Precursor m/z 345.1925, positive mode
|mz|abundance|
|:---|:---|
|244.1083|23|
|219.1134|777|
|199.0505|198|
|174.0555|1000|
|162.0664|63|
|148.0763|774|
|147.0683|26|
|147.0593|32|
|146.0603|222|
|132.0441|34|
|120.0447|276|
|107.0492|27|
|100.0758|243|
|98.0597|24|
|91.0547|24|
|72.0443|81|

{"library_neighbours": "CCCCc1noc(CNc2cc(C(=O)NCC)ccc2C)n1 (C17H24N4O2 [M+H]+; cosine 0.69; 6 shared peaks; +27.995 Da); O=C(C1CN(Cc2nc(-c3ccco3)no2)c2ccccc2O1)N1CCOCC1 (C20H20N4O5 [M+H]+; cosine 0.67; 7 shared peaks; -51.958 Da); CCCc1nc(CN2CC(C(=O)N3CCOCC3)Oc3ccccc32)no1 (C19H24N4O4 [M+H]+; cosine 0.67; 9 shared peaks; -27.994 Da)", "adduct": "[M+H]+", "formula": "C18H24N4O3", "fragments": "219.1134 C12H15N2O2+, 199.0505 C11H7N2O2+, 174.0555 C10H8NO2+, 148.0763 C9H10NO+, 146.0603 C9H8NO+, 120.0447 C7H6NO+, 100.0758 C5H10NO+, 72.0443 C3H6NO+", "smiles": "CN(C)C(=O)C1CN(Cc2noc(C(C)(C)C)n2)c2ccccc2O1", "instrument": "Bruker timsTOF Pro 2", "collision_energy": "40 eV", "ccs": "177.3"}
